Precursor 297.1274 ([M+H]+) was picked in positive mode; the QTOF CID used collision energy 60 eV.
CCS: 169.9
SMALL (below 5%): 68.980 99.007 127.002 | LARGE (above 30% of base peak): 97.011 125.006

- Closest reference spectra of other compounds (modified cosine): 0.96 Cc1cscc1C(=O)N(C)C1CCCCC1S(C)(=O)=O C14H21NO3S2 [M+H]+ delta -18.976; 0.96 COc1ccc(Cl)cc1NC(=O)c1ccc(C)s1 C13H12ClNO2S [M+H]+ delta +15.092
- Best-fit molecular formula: C14H20N2O3S
- Going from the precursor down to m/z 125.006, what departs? C8H16N2O2
- Tentative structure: COCCC(=O)N1CCN(C(=O)c2cscc2C)CC1
